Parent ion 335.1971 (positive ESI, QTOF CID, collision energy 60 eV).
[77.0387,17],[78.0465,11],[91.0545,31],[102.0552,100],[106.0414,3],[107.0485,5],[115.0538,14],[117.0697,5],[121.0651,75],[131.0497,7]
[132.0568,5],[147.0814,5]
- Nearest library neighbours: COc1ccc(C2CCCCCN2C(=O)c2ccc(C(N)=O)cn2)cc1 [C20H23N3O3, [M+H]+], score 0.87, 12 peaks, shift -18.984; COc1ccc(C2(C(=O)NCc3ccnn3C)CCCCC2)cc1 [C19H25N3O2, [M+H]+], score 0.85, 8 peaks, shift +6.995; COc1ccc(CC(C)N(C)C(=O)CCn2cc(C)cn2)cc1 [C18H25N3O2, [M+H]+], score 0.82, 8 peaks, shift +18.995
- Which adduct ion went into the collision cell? [M+H]+
- Neutral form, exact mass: 334.1893
- Which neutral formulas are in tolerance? C18H26N2O4 (+1.7 ppm), C19H22N6 (-2.3 ppm), C16H28F2N2OS (+2.3 ppm), C17H31ClO4 (-3.8 ppm), C17H29F2O2P (+7.5 ppm); 28 CHNOPSFCl formulas within 10 ppm
- Molecular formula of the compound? C18H26N2O4
- Main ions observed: 147.0814 C10H11O+; 131.0497 C9H7O+; 121.0651 C8H9O+; 115.0538 C9H7+; 102.0552 C4H8NO2+; 91.0545 C7H7+; 78.0465 C6H6+; 77.0387 C6H5+
- DBE: 7
- Report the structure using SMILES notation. COC(=O)N(C)CC(=O)N1CCCCCC1c1ccc(OC)cc1
